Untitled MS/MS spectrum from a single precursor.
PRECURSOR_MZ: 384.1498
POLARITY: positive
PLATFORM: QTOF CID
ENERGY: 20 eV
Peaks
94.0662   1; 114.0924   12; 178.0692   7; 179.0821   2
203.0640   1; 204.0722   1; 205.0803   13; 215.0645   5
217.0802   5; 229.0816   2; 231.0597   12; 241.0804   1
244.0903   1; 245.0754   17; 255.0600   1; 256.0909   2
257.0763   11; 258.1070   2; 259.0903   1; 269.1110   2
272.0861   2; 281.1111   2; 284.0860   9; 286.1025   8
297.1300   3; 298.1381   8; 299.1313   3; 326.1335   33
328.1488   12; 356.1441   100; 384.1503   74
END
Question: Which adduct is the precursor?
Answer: [M+H]+
Question: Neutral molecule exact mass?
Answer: 383.1416
Question: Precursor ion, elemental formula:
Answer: C19H22N5O2S+
Question: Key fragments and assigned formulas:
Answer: 231.0597 C12H11N2OS+; 215.0645 C12H11N2S+; 205.0803 C11H13N2S+
Question: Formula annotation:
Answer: C19H21N5O2S
Question: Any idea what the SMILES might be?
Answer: n1nc(C(=O)Nc2nc(-c3ccc(C)c(C)c3)cs2)cn1CC1(C)COC1
Question: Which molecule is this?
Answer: N-[4-(3,4-dimethylphenyl)-1,3-thiazol-2-yl]-1-[(3-methyloxetan-3-yl)methyl]-1H-1,2,3-triazole-4-carboxamide
